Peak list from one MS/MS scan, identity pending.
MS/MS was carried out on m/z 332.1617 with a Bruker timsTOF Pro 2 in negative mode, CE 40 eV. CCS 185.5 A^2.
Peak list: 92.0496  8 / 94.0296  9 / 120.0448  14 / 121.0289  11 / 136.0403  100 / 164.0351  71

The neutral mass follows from [M-H]- as 332.1617 + 1.0073 = 333.1690 Da.
Candidates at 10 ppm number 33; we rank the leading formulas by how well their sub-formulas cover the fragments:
C17H23N3O4 +0.4 ppm, 100%
C10H23N9O2S -1.7 ppm, 100%
C12H24ClN7O2 +2.9 ppm, 100%
C13H19N9O2 +8.4 ppm, 100%
Equally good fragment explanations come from C17H23N3O4 and C13H19N9O2. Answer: C17H23N3O4, with +0.4 ppm error and RDBE 8.
Candidate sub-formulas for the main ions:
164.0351 C8H6NO3-, loss of C9H16N2O
136.0403 C7H6NO2-, loss of C10H16N2O2
121.0289 C7H5O2-, loss of C10H17N3O2
120.0448 C7H6NO-, loss of C10H16N2O3
94.0296 C5H4NO-, loss of C12H18N2O3
The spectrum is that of 8-[2-(4-hydroxy-6-methyl-2-oxo-1,2-dihydropyridin-1-yl)acetyl]-2-methyl-2,8-diazaspiro[4.5]decan-1-one, C17H23N3O4, SMILES C12(CCN(C)C1=O)CCN(C(=O)Cn1c(C)cc(O)cc1=O)CC2.
